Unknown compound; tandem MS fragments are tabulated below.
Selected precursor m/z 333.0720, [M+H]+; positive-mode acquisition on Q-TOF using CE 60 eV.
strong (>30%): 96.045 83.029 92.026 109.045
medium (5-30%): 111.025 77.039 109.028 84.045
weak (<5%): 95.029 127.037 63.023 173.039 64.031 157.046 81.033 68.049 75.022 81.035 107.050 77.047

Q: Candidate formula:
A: C13H14F2N2O4S
Q: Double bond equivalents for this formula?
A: 7
Q: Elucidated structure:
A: c1nc(CNS(=O)(=O)c2ccc(OCC(F)F)cc2)oc1C
Q: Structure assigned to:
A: 4-(2,2-difluoroethoxy)-N-[(5-methyl-1,3-oxazol-2-yl)methyl]benzene-1-sulfonamide
